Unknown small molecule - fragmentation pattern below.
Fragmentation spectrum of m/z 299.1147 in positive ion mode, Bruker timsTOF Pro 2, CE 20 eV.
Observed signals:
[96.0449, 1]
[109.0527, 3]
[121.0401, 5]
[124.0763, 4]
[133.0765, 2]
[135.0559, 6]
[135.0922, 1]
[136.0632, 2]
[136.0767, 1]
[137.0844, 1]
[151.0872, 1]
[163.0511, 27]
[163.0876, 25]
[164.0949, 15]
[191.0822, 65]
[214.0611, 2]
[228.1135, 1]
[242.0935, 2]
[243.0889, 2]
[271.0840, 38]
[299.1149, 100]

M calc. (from [M+H]+): 299.1147 - 1.0073 = 298.1074 Da
The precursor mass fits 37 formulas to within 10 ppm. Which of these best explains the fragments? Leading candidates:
C12H15FN4O4 -1.0 ppm, 97%
C7H16ClFN8O2 +1.8 ppm, 93%
C15H14N4O3 +2.8 ppm, 99%
Tied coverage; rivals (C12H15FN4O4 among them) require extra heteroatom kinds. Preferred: C15H14N4O3, +2.8 ppm, RDBE 11.
Going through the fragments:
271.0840 C13H11N4O3+, loss of ethylene (C2H4)
164.0949 C9H12N2O+, loss of C6H3N2O2
163.0876 C9H11N2O+, loss of C6H4N2O2
135.0559 C7H7N2O+, loss of C8H8N2O2
121.0401 C6H5N2O+, loss of C9H10N2O2
Which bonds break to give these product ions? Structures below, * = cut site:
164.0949 *Cn1cnc(C2CCC2)cc1=O
163.0876 *Cn1cnc(C2CCC2)cc1=O
Formula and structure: C15H14N4O3; O=c1cc(C2CCC2)ncn1Cc1nc(-c2ccco2)no1
